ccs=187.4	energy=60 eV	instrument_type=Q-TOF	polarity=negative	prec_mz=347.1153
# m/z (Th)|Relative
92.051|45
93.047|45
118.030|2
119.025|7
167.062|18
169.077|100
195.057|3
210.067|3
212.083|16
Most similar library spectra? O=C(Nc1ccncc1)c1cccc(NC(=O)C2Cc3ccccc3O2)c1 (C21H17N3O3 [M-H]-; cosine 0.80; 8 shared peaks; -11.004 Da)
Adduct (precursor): [M-H]-
Elemental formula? C19H16N4O3
In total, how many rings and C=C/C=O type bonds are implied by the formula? 14
Structure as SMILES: O=C(Nc1ccncc1)c1cccc(NC(=O)c2conc2C2CC2)c1
Chemical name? 3-cyclopropyl-N-{3-[(pyridin-4-yl)carbamoyl]phenyl}-1,2-oxazole-4-carboxamide
